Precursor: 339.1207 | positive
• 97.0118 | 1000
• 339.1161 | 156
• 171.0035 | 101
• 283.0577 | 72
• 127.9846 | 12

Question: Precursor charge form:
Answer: [M+H]+
Question: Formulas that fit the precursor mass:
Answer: C10H21F3N2O5S (+3.2 ppm), C16H22N2O2S2 (+3.4 ppm), C11H14F4N6O2 (+5.9 ppm), C13H20F2N2O4S (+6.6 ppm); 79 CHNOPSFCl formulas within 10 ppm
Question: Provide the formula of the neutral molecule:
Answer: C16H22N2O2S2
Question: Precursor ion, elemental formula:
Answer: C16H23N2O2S2+
Question: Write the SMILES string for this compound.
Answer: CC(C)(C)NS(=O)(=O)c1ccccc1CNCc1cccs1
Question: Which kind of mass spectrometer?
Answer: Bruker timsTOF Pro 2
Question: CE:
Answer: 20/40/60 eV combined
